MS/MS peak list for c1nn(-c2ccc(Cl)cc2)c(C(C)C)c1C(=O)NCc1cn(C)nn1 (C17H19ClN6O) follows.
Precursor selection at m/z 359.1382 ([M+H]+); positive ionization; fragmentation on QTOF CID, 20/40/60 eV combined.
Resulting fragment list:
strong (>30%): 247.064 [C13H12ClN2O+]
medium (5-30%): 197.071 [C12H9N2O+] 211.087 [C13H11N2O+] 231.033 [C12H8ClN2O+]
weak (<5%): 138.012 169.077 [C11H9N2+] 178.043 179.025 183.092 [C12H11N2+] 203.038 [C11H8ClN2+] 204.040 205.026 219.067 359.137 [C17H20ClN6O+]
Ion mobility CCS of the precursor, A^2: 193.1
